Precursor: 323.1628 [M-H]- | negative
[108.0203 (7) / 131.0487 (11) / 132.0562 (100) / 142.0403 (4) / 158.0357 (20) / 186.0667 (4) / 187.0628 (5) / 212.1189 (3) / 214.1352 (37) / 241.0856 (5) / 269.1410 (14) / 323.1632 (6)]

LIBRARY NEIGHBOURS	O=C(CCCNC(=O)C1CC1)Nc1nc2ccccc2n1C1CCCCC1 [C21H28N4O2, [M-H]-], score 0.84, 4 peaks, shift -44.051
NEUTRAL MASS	324.1699
CANDIDATE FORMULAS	C17H20N6O (+0.7 ppm), C17H28N2S2 (+2.1 ppm), C16H24N2O5 (+4.8 ppm), C13H28N2O5S (-5.6 ppm), C13H26ClFN4O2 (-8.5 ppm); 33 CHNOPSFCl formulas within 10 ppm
FORMULA	C17H20N6O
FRAGMENTS	214.1352 C13H16N3-, 158.0357 C8H4N3O-, 132.0562 C7H6N3-
RDBE	11
NAME	N-(1-cyclohexyl-1H-1,3-benzodiazol-2-yl)-2-(1H-1,2,3-triazol-1-yl)acetamide
SMILES	c1(NC(=O)Cn2ccnn2)nc2ccccc2n1C1CCCCC1
INSTRUMENT	Bruker timsTOF Pro 2
COLLISION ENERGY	40 eV
CCS	182.0
